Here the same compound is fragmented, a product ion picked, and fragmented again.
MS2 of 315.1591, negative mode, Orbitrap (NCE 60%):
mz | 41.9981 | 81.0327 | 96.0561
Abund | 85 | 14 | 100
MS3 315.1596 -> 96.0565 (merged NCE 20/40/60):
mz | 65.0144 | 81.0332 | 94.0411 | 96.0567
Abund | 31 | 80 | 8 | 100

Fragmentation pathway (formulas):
C14H24ClN4O2- -(C10H18ClNO2)-> C4H6N3-
Adduct: [M+Cl]-
Formula: C14H24N4O2
Smiles: Cn1nccc1NC(=O)NC(C)(CO)C1CCCCC1
Name: 1-(2-cyclohexyl-1-hydroxypropan-2-yl)-3-(1-methyl-1H-pyrazol-5-yl)urea
